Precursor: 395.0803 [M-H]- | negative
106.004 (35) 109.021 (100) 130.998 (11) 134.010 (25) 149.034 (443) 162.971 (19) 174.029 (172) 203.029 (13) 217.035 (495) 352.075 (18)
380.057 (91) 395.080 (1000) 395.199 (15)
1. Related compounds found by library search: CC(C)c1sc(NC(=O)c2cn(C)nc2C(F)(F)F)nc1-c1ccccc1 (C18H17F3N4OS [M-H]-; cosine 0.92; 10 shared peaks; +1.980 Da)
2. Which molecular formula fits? C17H15F3N4O2S
3. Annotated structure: COc1ccc(-c2nc(NC(=O)c3cn(C)nc3C(F)(F)F)sc2C)cc1
4. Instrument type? Bruker timsTOF Pro 2
5. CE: 20/40/60 eV combined
6. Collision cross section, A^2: 199.1
